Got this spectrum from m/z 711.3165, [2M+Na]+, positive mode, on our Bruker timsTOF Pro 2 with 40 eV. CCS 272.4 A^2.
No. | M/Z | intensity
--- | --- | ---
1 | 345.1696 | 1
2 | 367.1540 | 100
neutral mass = 344.1649
formula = C18H21FN4O2
